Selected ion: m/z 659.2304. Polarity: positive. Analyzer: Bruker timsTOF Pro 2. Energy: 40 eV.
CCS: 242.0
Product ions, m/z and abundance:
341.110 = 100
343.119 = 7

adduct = [2M+Na]+
formula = C17H19FN2OS
